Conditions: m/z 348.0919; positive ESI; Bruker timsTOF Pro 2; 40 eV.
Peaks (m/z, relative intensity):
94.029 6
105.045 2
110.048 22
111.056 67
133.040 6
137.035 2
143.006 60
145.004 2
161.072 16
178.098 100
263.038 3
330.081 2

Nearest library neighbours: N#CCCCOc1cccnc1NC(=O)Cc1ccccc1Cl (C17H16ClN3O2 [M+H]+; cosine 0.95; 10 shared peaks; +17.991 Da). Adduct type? [M+H]+. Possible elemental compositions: C11H23Cl2N3O3S (+2.6 ppm), C17H15ClFN3O2 (+2.7 ppm), C9H19ClFN5O4S (+4.6 ppm), C17H17NO5S (+5.4 ppm); 84 CHNOPSFCl formulas within 10 ppm. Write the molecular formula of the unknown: C17H15ClFN3O2. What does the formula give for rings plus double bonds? 11. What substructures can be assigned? amide; nitrile; benzene ring; pyridine; aryl fluoride; aryl chloride. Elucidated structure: N#CCCCOc1cccnc1NC(=O)Cc1c(F)cccc1Cl.
